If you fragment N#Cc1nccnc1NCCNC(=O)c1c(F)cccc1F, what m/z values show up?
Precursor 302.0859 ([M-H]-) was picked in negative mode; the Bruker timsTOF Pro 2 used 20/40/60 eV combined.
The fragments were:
189.0546 4
188.0579 100
113.0216 61
93.0137 82
73.0070 15
Ion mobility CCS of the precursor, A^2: 175.7
